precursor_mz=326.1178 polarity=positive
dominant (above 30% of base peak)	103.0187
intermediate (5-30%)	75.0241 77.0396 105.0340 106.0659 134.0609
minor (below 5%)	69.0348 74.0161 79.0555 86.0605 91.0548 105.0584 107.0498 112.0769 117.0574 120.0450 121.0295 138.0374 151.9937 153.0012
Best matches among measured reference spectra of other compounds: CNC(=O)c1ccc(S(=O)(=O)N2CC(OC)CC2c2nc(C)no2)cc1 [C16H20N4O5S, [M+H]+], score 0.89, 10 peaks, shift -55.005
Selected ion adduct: [M+H]+
What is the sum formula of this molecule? C14H19N3O4S
Annotated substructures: amide, lactam, sulfonamide, benzene ring
What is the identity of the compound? N-methyl-4-[(7-methyl-5-oxo-1,4-diazepan-1-yl)sulfonyl]benzamide
Any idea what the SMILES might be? O=C1CC(C)N(S(=O)(=O)c2ccc(C(=O)NC)cc2)CCN1
Instrument: Bruker timsTOF Pro 2
CE: 60 eV
